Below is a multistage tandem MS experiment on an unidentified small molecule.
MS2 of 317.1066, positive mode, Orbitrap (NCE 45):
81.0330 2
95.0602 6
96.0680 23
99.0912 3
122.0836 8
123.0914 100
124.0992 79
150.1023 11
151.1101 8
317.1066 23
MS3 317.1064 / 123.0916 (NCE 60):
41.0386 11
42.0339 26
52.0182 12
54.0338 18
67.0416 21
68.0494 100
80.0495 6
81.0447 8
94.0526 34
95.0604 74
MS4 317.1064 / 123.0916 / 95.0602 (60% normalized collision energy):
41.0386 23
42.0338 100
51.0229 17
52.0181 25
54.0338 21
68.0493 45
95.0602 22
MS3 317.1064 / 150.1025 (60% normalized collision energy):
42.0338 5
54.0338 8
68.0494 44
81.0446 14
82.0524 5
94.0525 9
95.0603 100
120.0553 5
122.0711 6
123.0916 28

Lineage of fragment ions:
C15H17N4O2S+, minus C8H6N2O2S gives C7H11N2+, minus C2H4 gives C5H7N2+
C15H17N4O2S+, minus C7H5NO2S gives C8H12N3+
The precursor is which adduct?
[M+H]+
Top-ranked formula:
C15H16N4O2S
Annotation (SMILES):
CCn1cnc2c1CN(S(=O)(=O)c1ccc(C#N)cc1)CC2
Assigned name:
4-({3-ETHYL-3H,4H,5H,6H,7H-IMIDAZO[4,5-C]PYRIDIN-5-YL}SULFONYL)BENZONITRILE
